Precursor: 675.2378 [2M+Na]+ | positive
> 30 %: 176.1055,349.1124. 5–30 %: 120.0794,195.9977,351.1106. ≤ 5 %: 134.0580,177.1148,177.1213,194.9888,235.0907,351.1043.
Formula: C14H22N4OS2
Precursor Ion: C28H44N8NaO2S4+
Fragments: 195.9977 C5H7N3NaS2+, 176.1055 C9H15NNaO+, 120.0794 C6H11NNa+
Smiles: n1nc(SC(C)C(=O)N2CCCCCC2)sc1NC1CC1
Name: 1-(azepan-1-yl)-2-{[5-(cyclopropylamino)-1,3,4-thiadiazol-2-yl]sulfanyl}propan-1-one
Instrument: Bruker timsTOF Pro 2
Collision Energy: 60 eV
Ccs: 254.8
